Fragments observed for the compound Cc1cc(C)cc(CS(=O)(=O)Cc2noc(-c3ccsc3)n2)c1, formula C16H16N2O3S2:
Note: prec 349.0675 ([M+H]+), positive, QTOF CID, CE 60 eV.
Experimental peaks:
m/z=77.039, ab=11 / m/z=79.054, ab=6 / m/z=91.054, ab=53 / m/z=103.054, ab=11 / m/z=104.062, ab=14 / m/z=115.054, ab=6 / m/z=117.070, ab=14 / m/z=119.086, ab=100
Ion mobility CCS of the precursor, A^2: 169.3
